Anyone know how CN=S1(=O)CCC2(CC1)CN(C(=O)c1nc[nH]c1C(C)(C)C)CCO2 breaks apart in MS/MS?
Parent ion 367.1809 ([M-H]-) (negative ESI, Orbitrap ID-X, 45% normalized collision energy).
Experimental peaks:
95.050[5],123.092[100],167.082[49],192.113[22],206.129[4],210.124[34],288.171[5]
